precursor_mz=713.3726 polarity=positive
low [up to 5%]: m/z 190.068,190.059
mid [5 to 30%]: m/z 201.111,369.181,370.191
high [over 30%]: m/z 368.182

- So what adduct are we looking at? [2M+Na]+
- What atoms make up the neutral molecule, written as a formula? C16H23N7O2
- PRECURSOR_FORMULA: C32H46N14NaO4+
- Predicted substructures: methoxy, urea, piperidine, pyrazole, pyrimidine
- Report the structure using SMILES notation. C(COC)n1cc(NC(=O)NC2CCCN(c3ncccn3)C2)cn1
- MS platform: Bruker timsTOF Pro 2
- CE: 40 eV
- Collision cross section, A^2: 251.1
